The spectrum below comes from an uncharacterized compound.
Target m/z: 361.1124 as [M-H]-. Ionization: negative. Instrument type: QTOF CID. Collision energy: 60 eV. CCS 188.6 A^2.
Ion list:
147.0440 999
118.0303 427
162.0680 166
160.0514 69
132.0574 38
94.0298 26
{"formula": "C17H16F2N4O3", "smiles": "Cn1nc(-c2ccco2)cc1NC(=O)NCc1cccc(OC(F)F)c1"}
